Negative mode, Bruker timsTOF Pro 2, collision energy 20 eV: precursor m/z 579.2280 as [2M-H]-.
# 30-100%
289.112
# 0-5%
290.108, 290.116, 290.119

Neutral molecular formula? C14H15FN4O2. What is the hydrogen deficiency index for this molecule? 9.
